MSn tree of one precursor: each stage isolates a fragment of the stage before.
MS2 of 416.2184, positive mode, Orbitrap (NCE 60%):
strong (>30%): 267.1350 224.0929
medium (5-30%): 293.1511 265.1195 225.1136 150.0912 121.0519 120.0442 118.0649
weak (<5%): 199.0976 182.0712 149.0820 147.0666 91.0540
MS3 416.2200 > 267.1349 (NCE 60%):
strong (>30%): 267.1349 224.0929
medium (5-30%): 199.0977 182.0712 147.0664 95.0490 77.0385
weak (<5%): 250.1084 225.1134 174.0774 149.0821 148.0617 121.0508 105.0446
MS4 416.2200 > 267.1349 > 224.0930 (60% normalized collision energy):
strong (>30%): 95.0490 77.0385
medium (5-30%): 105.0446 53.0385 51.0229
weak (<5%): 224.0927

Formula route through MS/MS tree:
C23H26N7O+ -(C9H11NO)-> C14H15N6+ -(C2H5N)-> C12H10N5+
{"adduct": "[M+H]+", "formula": "C23H25N7O", "smiles": "COc1ccccc1N1CCN(c2nc(Nc3ccccc3)c3cnn(C)c3n2)CC1"}
